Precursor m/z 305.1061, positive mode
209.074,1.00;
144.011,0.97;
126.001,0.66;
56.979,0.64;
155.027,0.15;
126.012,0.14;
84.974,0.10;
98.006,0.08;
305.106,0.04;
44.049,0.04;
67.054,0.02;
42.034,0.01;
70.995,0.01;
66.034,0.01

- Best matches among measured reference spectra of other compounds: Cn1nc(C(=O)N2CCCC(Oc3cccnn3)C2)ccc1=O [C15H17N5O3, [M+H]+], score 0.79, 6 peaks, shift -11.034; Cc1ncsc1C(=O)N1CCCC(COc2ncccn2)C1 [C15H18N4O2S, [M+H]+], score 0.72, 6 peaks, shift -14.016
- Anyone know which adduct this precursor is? [M+H]+
- Candidate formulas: C14H16N4O2S (-1.9 ppm), C8H19Cl2FN6O (+2.2 ppm), C9H19F2N2O5P (-3.8 ppm); 23 CHNOPSFCl formulas within 5 ppm
- Formula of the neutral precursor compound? C14H16N4O2S
- Formula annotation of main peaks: 209.074 C10H13N2OS+; 155.027 C6H7N2OS+; 126.001 C5H4NOS+; 98.006 C4H4NS+; 44.049 C2H6N+
- In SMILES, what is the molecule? c1nccnc1OC1CCCN(C(=O)c2csc(C)n2)C1
- Instrument: Orbitrap ID-X, MSn scans merged into one pseudo-MS2
- Collision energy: stepped or merged NCE 15/20/40/60
